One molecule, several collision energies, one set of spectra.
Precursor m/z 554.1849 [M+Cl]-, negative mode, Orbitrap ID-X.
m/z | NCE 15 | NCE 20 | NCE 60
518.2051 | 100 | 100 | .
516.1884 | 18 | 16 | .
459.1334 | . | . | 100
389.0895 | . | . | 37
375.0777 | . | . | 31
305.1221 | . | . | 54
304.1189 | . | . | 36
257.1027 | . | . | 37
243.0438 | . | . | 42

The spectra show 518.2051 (C27H29ClN7O2-) as the strongest signal at low energy, with 459.1334 (C24H20ClN6O2-) taking its place at high energy.
1. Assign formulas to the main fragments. 518.2051 C27H29ClN7O2-; 459.1334 C24H20ClN6O2-; 243.0438 C12H8ClN4-
2. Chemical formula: C27H30ClN7O2
3. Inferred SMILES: C=CC(=O)Nc1cc(Nc2ncc(Cl)c(-c3c[nH]c4ccccc34)n2)c(OC)cc1N(C)CCN(C)C
4. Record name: Mutant EGFR inhibitor
